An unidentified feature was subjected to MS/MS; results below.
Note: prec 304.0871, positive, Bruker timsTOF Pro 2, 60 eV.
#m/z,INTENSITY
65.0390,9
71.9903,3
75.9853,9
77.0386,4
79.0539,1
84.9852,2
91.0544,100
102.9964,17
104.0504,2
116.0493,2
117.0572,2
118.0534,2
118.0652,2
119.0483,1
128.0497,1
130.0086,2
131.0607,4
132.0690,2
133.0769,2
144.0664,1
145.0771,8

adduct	[M+H]+
formula	C13H13N5O2S
smiles	Cc1cccc(-c2noc(Cn3cnnc3S(C)=O)n2)c1
